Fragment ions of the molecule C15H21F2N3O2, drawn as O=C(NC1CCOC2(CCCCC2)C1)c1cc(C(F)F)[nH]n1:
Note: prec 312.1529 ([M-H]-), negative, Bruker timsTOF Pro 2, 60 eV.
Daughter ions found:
m/e | 65.0153 | 65.9987 | 70.0092 | 76.0012 | 77.0144 | 77.0385 | 89.9986 | 92.0139 | 92.0506 | 94.0290 | 95.0055 | 97.0209 | 107.0353 | 111.0446 | 116.0520 | 117.0264 | 117.0678 | 244.1356 | 245.1335 | 292.1470
abundance | 3 | 3 | 4 | 100 | 28 | 5 | 52 | 13 | 4 | 11 | 15 | 98 | 3 | 3 | 5 | 45 | 3 | 43 | 6 | 54
Ion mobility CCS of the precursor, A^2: 180.8
